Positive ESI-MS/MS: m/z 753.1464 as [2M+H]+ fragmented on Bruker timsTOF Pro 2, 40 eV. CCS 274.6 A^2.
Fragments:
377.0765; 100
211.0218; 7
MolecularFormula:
C18H14F2N2O3S
MS2 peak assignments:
377.0765 C18H15F2N2O3S+
Any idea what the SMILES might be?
O=c1ccc2cc(S(=O)(=O)N3CCc4c(F)cc(F)cc4C3)ccc2[nH]1
